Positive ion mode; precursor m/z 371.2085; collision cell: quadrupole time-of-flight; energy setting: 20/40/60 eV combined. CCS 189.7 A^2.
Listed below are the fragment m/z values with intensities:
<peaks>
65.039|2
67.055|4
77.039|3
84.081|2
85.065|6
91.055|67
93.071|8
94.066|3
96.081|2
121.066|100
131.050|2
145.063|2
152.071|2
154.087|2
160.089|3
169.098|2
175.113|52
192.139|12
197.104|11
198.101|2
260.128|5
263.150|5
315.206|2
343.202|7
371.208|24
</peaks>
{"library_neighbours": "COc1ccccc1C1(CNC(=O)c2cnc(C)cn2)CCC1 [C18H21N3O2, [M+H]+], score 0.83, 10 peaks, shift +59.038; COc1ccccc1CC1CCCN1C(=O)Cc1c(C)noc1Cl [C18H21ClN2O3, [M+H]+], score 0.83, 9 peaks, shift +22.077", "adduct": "[M+H]+", "formula": "C20H26N4O3", "precursor_ion": "C20H27N4O3+", "fragments": "263.150 C13H19N4O2+, 197.104 C8H13N4O2+, 192.139 C12H18NO+, 175.113 C12H15O+, 121.066 C8H9O+, 93.071 C7H9+, 91.055 C7H7+, 85.065 C5H9O+", "rdbe": "10", "smiles": "COc1ccccc1C1(CNC(=O)c2cn(CC3(C)COC3)nn2)CCC1"}
